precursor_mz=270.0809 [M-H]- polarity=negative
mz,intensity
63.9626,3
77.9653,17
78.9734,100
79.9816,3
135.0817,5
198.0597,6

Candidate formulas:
C12H17NO4S (+1.3 ppm), C7H12F3N5O3 (-3.9 ppm), C9H15F2NO6 (+5.3 ppm); 23 CHNOPSFCl formulas within 10 ppm
Give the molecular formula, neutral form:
C12H17NO4S
Proposed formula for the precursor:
C12H16NO4S-
Give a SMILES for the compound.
Cc1cc(C)c(S(=O)(=O)NCCC(=O)O)c(C)c1
Instrument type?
Bruker timsTOF Pro 2
CE:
60 eV
CCS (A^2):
160.8
